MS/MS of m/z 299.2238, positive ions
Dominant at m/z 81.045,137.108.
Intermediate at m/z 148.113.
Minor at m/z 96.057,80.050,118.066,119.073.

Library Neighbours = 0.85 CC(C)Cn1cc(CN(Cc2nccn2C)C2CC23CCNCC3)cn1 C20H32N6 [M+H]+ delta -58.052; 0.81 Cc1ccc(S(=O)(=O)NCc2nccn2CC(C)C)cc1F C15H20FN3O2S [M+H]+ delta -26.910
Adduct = [M+H]+
Formula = C18H26N4
Fragments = 148.113 C10H14N+; 137.108 C8H13N2+; 96.057 C4H6N3+; 81.045 C4H5N2+
Groups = tertiary amine, pyridine, pyrrolidine, pyrazole
Smiles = CC(C)Cn1cc(CN2CC(C)CC2c2cccnc2)cn1
Instrument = Bruker timsTOF Pro 2
Collision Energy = 40 eV
Ccs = 176.7
